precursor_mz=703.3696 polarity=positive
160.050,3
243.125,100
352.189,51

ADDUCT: [2M+H]+
FORMULA: C18H21N7O
FRAGMENTS: 352.189 C18H22N7O+, 243.125 C13H15N4O+, 160.050 C8H6N3O+
SMILES: c1(C2CC2)cn(CC2CCCN2C(=O)c2cnc3c(c2)ncn3C)nn1
INSTRUMENT: Bruker timsTOF Pro 2
COLLISION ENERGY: stepped 20/40/60 eV
CCS: 252.1
